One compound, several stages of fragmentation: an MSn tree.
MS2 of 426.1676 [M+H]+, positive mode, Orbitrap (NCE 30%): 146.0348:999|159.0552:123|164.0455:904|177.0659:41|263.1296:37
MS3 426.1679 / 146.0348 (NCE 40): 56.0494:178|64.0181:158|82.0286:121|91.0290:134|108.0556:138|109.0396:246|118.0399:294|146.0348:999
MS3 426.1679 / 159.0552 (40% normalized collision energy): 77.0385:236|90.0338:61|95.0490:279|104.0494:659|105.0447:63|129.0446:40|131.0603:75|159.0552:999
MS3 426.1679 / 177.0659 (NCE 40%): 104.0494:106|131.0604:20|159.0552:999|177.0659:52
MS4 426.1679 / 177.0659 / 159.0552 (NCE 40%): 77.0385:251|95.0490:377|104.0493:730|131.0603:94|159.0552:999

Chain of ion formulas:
C23H20N7O2+, minus C16H16N4O gives C7H4N3O+
C23H20N7O2+, minus C14H13N5O gives C9H7N2O+
C23H20N7O2+, minus C14H11N5 gives C9H9N2O2+, minus H2O gives C9H7N2O+
formula	C23H19N7O2
smiles	Cc1cc(NC(=O)c2nn(C)c3ccccc23)ccc1NC(=O)c1cnn2cccnc12
